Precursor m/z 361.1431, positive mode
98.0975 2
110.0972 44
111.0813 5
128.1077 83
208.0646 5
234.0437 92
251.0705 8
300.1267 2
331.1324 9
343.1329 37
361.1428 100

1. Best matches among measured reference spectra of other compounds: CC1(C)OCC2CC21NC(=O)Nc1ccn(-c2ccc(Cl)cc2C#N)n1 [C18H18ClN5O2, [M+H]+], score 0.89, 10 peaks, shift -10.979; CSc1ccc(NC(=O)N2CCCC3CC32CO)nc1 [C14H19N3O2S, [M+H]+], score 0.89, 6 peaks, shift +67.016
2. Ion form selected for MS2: [M+H]+
3. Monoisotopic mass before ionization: 360.1353
4. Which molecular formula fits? C18H21ClN4O2
5. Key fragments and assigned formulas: 234.0437 C11H9ClN3O+, 128.1077 C7H14NO+, 110.0972 C7H12N+
6. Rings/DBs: 10
7. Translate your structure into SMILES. Cc1cc(NC(=O)NC23CC2COC3(C)C)nn1-c1cccc(Cl)c1
8. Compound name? 1-[1-(3-chlorophenyl)-5-methyl-1H-pyrazol-3-yl]-3-{2,2-dimethyl-3-oxabicyclo[3.1.0]hexan-1-yl}urea
9. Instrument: Bruker timsTOF Pro 2
10. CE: 20 eV
11. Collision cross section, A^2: 192.2
